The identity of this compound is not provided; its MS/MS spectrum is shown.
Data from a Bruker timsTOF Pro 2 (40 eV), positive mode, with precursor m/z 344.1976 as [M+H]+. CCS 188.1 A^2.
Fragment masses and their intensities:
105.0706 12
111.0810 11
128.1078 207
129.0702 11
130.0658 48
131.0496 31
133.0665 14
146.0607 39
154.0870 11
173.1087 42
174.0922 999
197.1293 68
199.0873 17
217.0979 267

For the [M+H]+ case the neutral comes to 344.1976 - 1.0073 = 343.1903 Da.
Searched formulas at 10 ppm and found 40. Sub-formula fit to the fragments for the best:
C10H27FN7O3P +1.8 ppm, 87%
C19H25N3O3 +2.1 ppm, 97%
C9H23F2N9O3 +3.3 ppm, 90%
C13H26N7O2P +5.1 ppm, 83%
C12H22FN9O2 +6.6 ppm, 82%
Result: C19H25N3O3 explains the most MS/MS signal at +2.1 ppm, RDBE 9.
Diagnostic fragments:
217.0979 C12H13N2O2+, loss of C7H13NO
197.1293 C10H17N2O2+, loss of C9H9NO
174.0922 C11H12NO+, loss of C8H14N2O2
173.1087 C11H13N2+, loss of C8H13NO3
146.0607 C9H8NO+, loss of C10H18N2O2
131.0496 C9H7O+, loss of C10H19N3O2
130.0658 C9H8N+, loss of C10H18N2O3
128.1078 C7H14NO+, loss of C12H12N2O2
The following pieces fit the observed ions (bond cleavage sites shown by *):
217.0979 *C(=O)NCCN1CCc2ccccc2C1=O
197.1293 *CCNC(=O)N1CCC2(CCOC2)C1
174.0922 *CCN1CCc2ccccc2C1=O
146.0607 *N1CCc2ccccc2C1=O
The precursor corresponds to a C19H25N3O3 species with structure O=C(NCCN1CCc2ccccc2C1=O)N1CCC2(CCOC2)C1.
Isomeric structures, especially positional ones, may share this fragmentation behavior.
